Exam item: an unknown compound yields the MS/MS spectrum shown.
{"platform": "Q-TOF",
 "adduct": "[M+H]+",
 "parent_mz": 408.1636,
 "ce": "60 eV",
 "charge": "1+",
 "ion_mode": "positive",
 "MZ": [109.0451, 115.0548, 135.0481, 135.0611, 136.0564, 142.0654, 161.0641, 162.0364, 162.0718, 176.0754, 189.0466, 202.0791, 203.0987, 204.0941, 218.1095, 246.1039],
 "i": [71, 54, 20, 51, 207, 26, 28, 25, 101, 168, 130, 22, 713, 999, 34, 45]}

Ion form [M+H]+; neutral M computed as 408.1636 - 1.0073 = 407.1563.
Formula: C22H19F2N5O, +1.4 ppm, RDBE 15 (one of 129 candidates at 10 ppm).
Taking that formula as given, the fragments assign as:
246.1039 C13H13FN3O+, loss of C9H7FN2
189.0466 C10H6FN2O+, loss of C12H14FN3
109.0451 C7H6F+, loss of C15H14FN5O; fluorobenzyl
Give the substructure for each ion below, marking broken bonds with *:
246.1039 *C(=O)NC(C)c1ccc(-n2ccnc2C)c(F)c1
189.0466 *C(=O)c1c[nH]nc1-c1ccccc1F
Structure: Cc1nccn1-c1ccc(C(C)NC(=O)c2c[nH]nc2-c2ccccc2F)cc1F (C22H19F2N5O).
